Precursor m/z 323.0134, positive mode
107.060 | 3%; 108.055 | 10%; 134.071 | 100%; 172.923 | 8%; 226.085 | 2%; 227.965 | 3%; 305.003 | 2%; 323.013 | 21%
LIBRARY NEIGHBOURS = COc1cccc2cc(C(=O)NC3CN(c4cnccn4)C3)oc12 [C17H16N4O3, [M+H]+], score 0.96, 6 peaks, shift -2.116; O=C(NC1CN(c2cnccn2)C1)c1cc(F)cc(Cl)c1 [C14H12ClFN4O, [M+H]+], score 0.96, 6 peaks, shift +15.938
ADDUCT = [M+H]+
FORMULA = C12H11BrN4O2
PRECURSOR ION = C12H12BrN4O2+
SMILES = O=C(NC1CN(c2cnccn2)C1)c1ccc(Br)o1
INSTRUMENT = Orbitrap ID-X
COLLISION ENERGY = 30% (normalized)
